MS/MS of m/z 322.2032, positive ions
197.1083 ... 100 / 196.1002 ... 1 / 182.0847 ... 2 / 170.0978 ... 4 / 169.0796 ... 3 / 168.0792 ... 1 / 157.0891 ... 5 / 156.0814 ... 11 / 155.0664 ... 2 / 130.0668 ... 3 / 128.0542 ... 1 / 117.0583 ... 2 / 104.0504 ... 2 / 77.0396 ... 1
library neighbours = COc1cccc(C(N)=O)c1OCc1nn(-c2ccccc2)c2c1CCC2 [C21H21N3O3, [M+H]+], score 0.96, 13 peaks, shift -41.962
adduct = [M+H]+
candidate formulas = C16H24FN5O (-1.8 ppm), C19H23N5 (+1.8 ppm), C18H28ClN3 (-3.9 ppm); 17 CHNOPSFCl formulas within 10 ppm
formula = C19H23N5
fragments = 197.1083 C13H13N2+
groups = benzene ring; pyrazole
smiles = CC(C)(C)c1ncn(Cc2nn(-c3ccccc3)c3c2CCC3)n1
instrument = Bruker timsTOF Pro 2
collision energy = 40 eV
ccs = 189.7
